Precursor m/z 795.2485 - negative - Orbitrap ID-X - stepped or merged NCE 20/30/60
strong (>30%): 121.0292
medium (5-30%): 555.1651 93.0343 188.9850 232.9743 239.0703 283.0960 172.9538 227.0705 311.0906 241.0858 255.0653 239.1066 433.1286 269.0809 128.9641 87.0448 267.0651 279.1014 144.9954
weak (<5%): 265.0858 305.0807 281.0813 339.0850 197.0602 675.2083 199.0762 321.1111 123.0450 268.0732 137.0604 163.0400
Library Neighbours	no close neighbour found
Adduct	[M-H]-
Formula	C40H44O17
Fragments	555.1651 C32H27O9-; 283.0960 C17H15O4-; 239.0703 C15H11O3-; 121.0292 C7H5O2-; 93.0343 C6H5O-
Class	Phenylpropanoids and polyketides > Stilbenes > Stilbene glycosides
Name	challenge-187
Smiles	OCC1OC(c2c(O)cc(C3C(c4ccc(O)cc4)OC(c4ccc(O)cc4)C3c3cc(O)c(C4OC(CO)C(O)C(O)C4O)c(O)c3)cc2O)C(O)C(O)C1O
